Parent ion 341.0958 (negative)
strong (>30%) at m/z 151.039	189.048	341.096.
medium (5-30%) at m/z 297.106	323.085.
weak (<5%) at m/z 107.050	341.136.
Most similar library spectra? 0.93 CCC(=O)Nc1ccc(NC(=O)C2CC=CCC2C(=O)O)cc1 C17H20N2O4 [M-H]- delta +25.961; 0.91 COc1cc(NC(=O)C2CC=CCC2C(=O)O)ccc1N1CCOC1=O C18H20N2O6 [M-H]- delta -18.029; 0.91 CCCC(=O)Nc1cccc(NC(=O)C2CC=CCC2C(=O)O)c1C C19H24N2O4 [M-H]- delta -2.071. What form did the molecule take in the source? [M-H]-. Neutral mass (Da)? 342.1038. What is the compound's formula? C18H18N2O3S. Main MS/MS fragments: 297.106 C17H17N2OS-, 189.048 C10H9N2S-, 151.039 C8H7O3-. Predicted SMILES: Cc1nc(-c2ccc(NC(=O)C3CC=CCC3C(=O)O)cc2)cs1. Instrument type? Orbitrap ID-X. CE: NCE 20.
